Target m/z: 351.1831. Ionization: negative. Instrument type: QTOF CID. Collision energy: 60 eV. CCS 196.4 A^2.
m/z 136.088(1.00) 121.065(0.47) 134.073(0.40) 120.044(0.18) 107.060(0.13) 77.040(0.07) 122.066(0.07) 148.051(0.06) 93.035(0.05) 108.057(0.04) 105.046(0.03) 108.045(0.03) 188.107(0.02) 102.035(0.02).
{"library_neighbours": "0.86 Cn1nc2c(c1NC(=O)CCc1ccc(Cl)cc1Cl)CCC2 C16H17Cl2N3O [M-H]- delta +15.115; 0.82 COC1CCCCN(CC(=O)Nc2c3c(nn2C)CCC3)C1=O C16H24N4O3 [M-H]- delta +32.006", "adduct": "[M-H]-", "formula": "C20H24N4O2", "precursor_ion": "C20H23N4O2-", "fragments": "148.051 C7H6N3O-; 136.088 C7H10N3-; 134.073 C7H8N3-; 120.044 C7H6NO-; 108.057 C5H6N3-; 107.060 C6H7N2-; 93.035 C6H5O-; 77.040 C6H5-", "rdbe": "11", "smiles": "Cn1nc2c(c1NC(=O)C1CCN(C(=O)c3ccccc3)CC1)CCC2"}
